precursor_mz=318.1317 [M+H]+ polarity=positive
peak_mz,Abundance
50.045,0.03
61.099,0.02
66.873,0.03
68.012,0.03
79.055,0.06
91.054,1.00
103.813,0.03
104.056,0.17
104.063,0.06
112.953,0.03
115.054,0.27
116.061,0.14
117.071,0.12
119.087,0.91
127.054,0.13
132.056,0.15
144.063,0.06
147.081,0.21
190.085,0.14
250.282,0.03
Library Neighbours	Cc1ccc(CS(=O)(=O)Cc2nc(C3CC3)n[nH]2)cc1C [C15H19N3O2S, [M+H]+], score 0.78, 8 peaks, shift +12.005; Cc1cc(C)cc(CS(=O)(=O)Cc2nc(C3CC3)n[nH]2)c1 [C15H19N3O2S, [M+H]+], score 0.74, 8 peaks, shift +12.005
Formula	C15H18F3NO3
Fragments	132.056 C9H8O+; 115.054 C9H7+; 91.054 C7H7+
Smiles	O1c2cc(C)c(C)cc2CC1C(=O)NCCC(O)C(F)(F)F
Name	5,6-dimethyl-N-(4,4,4-trifluoro-3-hydroxybutyl)-2,3-dihydro-1-benzofuran-2-carboxamide
Instrument	Bruker timsTOF Pro 2
Collision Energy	60 eV
Ccs	171.9
